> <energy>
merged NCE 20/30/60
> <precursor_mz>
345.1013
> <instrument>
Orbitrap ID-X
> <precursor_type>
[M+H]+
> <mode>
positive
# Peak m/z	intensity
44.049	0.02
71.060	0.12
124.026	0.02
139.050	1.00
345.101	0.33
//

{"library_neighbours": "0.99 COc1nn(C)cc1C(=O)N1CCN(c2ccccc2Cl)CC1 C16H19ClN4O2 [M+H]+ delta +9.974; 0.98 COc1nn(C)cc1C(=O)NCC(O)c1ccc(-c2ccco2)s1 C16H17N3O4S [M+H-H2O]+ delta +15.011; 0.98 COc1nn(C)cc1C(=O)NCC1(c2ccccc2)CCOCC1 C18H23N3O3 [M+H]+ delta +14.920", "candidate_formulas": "C16H16N4O3S (-0.8 ppm), C12H20F3N2O2PS (+1.5 ppm), C9H10F6N8 (+2.2 ppm), C11H19F3N4OS2 (-3.5 ppm), C11H11F3N8O2 (-4.9 ppm); 46 CHNOPSFCl formulas within 5 ppm", "formula": "C16H16N4O3S", "smiles": "COc1cccc(-c2csc(NC(=O)c3cn(C)nc3OC)n2)c1"}
